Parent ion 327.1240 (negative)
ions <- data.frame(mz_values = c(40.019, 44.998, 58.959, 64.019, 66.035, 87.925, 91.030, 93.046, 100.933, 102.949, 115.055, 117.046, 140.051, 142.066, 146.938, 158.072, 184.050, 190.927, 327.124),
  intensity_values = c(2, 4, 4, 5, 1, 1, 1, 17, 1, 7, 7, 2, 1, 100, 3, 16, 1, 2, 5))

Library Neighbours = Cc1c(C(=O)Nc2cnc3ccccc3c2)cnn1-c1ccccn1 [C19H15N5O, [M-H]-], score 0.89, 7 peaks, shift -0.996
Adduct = [M-H]-
Formula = C20H16N4O
Groups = amide, benzene ring, pyridine, pyrazole
Smiles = Cc1c(C(=O)Nc2ccc3ccccc3c2)cnn1-c1ccccn1
Instrument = Orbitrap ID-X, MSn scans merged into one pseudo-MS2
Collision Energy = NCE 20/30/40/60 merged
